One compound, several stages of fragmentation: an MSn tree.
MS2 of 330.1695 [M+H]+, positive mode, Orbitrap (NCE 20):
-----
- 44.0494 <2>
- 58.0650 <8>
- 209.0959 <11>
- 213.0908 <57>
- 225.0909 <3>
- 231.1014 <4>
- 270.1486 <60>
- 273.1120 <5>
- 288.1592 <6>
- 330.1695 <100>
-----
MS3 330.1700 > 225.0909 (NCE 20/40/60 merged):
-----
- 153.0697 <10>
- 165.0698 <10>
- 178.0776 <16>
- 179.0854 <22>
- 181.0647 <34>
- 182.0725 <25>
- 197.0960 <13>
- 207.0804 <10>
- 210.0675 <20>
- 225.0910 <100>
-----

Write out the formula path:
C19H24NO4+ -(C4H11NO2)-> C15H13O2+
FORMULA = C19H23NO4
CLASS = Alkaloids and derivatives / Amaryllidaceae alkaloids
NP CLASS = Alkaloids; Tyrosine alkaloids; Amarylidaceae alkaloids
SMILES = COc1ccc2c3c1OC1CC(OC(C)=O)C=CC31CCN(C)C2
NAME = O-Acetylgalanthamine
MAIN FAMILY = Amaryllidaceae
